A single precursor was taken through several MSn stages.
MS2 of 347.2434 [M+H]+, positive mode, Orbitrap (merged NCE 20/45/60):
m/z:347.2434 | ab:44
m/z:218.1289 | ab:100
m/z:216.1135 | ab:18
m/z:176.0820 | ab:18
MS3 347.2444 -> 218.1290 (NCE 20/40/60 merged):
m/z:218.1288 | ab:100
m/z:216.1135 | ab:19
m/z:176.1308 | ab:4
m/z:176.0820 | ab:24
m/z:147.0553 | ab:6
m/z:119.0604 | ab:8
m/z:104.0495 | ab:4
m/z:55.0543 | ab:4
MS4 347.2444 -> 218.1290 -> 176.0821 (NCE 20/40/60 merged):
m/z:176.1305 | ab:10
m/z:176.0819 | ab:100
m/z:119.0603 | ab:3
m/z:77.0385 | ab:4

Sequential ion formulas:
C19H31N4O2+ -(C7H15NO)-> C12H16N3O+ -(C3H6)-> C9H10N3O+
Which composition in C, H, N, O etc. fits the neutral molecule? C19H30N4O2. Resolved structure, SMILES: CCC1(C)CN(C(=O)NCc2cc(C)nc(N3CCCC3)c2)CCO1.
